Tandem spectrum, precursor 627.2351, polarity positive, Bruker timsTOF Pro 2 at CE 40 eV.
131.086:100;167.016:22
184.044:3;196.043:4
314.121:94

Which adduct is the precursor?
[2M+H]+
Neutral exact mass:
313.1136
Based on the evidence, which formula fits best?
C18H19NO2S
Substructure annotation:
amide; benzene ring
Can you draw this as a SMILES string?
c1cc(C(=O)NCc2ccc3c(c2)CCC3)ccc1S(C)=O
